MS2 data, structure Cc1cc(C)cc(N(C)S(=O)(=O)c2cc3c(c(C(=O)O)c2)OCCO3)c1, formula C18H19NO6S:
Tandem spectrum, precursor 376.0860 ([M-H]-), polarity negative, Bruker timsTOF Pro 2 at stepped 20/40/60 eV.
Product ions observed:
134.0978 100 C9H12N-
332.0970 84 C17H18NO4S-
199.0071 54 C8H7O4S-
197.9994 52
134.0373 32 C8H6O2-
150.0323 25 C8H6O3-
135.0447 17 C8H7O2-
91.0198 12 C6H3O-
268.1332 6
198.0601 5 C9H12NO2S-
123.0093 3 C6H3O3-
63.9631 2 O2S-
Collision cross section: 189.0
